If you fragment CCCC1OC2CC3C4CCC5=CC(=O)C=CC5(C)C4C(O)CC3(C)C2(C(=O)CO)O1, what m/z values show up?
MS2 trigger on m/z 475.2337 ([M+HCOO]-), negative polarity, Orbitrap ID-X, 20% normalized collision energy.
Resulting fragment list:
```text
44.998 [100%]
339.159 [8%]
357.169 [16%]
475.232 [3%]
```
